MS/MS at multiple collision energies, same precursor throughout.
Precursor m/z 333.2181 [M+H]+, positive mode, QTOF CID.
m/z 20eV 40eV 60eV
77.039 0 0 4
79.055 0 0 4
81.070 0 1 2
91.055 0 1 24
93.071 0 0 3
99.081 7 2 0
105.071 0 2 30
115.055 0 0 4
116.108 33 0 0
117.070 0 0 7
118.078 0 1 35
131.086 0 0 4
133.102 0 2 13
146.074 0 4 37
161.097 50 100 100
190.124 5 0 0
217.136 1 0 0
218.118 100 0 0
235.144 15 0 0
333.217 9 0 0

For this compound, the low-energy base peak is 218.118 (C13H16NO2+) and the high-energy base peak is 161.097 (C11H13O+).
Q: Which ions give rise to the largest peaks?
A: 235.144 C13H19N2O2+, 218.118 C13H16NO2+, 161.097 C11H13O+, 146.074 C10H10O+, 133.102 C10H13+, 118.078 C9H10+, 116.108 C6H14NO+
Q: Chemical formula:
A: C19H28N2O3
Q: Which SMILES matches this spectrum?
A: CC1(NC(=O)CNC(=O)c2ccc(C(C)(C)C)cc2)CCOCC1
